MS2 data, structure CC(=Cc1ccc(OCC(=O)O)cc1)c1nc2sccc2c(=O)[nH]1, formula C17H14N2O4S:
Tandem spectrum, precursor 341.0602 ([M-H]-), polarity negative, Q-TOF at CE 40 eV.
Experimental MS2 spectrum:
mass	I	assignment
158.061	666
177.013	164	C8H5N2OS-
190.021	110	C9H6N2OS-
267.023	28	C14H7N2O2S-
268.031	77	C14H8N2O2S-
281.039	54	C15H9N2O2S-
283.055	999	C15H11N2O2S-
